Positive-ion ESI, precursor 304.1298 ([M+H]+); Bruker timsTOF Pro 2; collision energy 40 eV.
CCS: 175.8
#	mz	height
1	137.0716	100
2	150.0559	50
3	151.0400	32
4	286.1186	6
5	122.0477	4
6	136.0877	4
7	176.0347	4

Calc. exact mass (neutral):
303.1219
Determine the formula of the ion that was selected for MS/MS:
C15H18N3O4+
Assign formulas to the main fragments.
151.0400 C8H7O3+; 150.0559 C8H8NO2+; 137.0716 C7H9N2O+
Interpret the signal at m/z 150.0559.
C8H8NO2+
The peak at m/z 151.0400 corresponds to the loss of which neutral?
C7H11N3O
Give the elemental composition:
C15H17N3O4
Determine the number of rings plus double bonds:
9
Q: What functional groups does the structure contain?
carboxylic acid; amide; methoxy; benzene ring; pyrazole
Suggested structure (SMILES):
c1(OC)cc(NC(=O)c2cc(C(C)C)[nH]n2)ccc1C(=O)O
